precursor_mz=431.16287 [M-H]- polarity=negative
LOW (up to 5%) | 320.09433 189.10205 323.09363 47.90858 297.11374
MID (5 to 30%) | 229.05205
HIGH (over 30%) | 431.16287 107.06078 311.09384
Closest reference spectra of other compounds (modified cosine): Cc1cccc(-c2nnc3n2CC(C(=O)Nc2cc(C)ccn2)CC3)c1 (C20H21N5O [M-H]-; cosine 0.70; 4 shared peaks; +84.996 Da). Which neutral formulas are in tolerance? C28H23F3O (+0.1 ppm), C19H30Cl2N4O3 (+1.5 ppm), C23H21FN6O2 (-2.0 ppm), C24H30FO2PS (+3.1 ppm), C19H30Cl2F4N2 (-4.8 ppm); 89 CHNOPSFCl formulas within 5 ppm. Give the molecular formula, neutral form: C23H21FN6O2. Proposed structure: Cc1cccc(NC(=O)C2CCCN(c3ncnc4onc(-c5ccc(F)cc5)c34)C2)n1. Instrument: Orbitrap ID-X. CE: NCE 20.
